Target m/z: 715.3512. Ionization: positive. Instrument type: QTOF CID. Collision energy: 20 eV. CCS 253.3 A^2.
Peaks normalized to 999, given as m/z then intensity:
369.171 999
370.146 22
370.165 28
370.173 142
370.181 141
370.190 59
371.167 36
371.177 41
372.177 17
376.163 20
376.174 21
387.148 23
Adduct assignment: [2M+Na]+. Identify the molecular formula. C18H23FN4O2. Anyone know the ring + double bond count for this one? 9.
